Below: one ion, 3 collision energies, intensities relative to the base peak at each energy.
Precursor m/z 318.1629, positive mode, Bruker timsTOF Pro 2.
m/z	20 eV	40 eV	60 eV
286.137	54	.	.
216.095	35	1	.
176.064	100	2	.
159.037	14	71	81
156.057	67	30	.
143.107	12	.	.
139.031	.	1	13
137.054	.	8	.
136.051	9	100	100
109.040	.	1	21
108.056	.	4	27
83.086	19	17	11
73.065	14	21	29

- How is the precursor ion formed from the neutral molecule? [M+H]+
- Predicted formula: C14H21F2N3O3
- Which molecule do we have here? methyl 3-{[5-(difluoromethyl)-1-methyl-1H-pyrazol-4-yl]formamido}-2,2,3-trimethylbutanoate
- Resolved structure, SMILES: C(=O)(NC(C)(C)C(C)(C)C(=O)OC)c1cnn(C)c1C(F)F
